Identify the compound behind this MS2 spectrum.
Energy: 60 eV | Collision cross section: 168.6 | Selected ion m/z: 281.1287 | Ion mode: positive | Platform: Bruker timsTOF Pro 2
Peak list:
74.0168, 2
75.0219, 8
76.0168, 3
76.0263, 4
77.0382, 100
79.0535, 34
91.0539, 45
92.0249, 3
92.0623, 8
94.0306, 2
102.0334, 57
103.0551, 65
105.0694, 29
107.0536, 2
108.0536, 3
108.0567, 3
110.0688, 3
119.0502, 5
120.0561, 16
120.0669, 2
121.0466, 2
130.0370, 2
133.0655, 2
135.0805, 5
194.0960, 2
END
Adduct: [M+H]+
Neutral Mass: 280.1212
Precursor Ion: C17H17N2O2+
Formula: C17H16N2O2
Rdbe: 11
Groups: amide, methoxy, nitrile, benzene ring
Smiles: c1cc(C(=O)NCCc2ccc(OC)cc2)ccc1C#N
Name: 4-cyano-N-[2-(4-methoxyphenyl)ethyl]benzamide
